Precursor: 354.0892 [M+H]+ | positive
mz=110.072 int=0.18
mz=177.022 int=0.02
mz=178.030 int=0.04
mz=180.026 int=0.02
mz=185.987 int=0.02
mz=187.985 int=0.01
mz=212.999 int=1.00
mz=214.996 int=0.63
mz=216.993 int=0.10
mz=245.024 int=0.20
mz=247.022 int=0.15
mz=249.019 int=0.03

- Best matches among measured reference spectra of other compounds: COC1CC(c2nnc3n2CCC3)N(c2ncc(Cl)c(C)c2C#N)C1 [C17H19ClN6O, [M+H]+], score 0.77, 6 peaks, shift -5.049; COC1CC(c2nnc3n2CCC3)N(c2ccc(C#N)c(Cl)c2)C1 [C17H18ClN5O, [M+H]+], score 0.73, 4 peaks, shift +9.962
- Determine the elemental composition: C15H17Cl2N5O
- What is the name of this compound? 3,5-dichloro-2-[(2S,4R)-4-methoxy-2-{5H,6H,7H-pyrrolo[2,1-c][1,2,4]triazol-3-yl}pyrrolidin-1-yl]pyridine
- Structure, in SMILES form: COC1CC(c2nnc3n2CCC3)N(c2ncc(Cl)cc2Cl)C1
- Instrument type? Bruker timsTOF Pro 2
- Energy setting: 40 eV
- CCS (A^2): 178.9
